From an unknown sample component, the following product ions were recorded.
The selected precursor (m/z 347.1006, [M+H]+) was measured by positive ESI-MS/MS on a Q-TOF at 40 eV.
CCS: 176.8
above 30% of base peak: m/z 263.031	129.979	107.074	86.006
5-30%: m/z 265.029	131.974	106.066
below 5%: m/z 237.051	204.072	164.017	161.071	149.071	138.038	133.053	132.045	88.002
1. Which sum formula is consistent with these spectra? C16H18N4OS2
2. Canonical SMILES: Cc1csc(Sc2ccc(NC(=O)NCC(C)C#N)c(C)c2)n1
